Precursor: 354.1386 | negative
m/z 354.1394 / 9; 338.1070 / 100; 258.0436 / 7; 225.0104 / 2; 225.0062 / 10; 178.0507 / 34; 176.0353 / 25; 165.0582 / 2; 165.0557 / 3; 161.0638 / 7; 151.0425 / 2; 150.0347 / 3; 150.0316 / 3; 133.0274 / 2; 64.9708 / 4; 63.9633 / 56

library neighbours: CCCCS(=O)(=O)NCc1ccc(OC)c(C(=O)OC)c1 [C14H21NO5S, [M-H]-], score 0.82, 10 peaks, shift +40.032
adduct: [M-H]-
formula: C17H25NO5S
precursor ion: C17H24NO5S-
smiles: COC(=O)c1cc(CNS(=O)(=O)CC2CCCCC2)ccc1OC
instrument: Bruker timsTOF Pro 2
collision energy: 40 eV
ccs: 193.1
